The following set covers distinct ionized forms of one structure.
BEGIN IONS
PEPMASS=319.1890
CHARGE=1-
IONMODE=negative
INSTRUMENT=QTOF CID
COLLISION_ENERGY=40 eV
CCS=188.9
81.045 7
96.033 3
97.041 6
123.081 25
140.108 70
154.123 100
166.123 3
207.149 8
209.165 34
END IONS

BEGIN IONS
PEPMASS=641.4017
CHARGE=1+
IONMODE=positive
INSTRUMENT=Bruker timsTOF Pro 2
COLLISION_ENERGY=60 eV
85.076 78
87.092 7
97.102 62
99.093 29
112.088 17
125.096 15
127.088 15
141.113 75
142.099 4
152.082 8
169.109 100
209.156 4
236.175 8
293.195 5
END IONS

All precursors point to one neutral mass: 320.1963 from 319.1890 as [M-H]-, 320.1972 from 641.4017 as [2M+H]+.
formula	C15H24N6O2
fragments	from the [2M+H]+ precursor, 127.088 C6H11N2O+, 99.093 C5H11N2+, 97.102 C7H13+, 85.076 C4H9N2+
smiles	O=C(CC1CCCCC1)N1CCN(C(=O)Cn2cnnn2)CC1
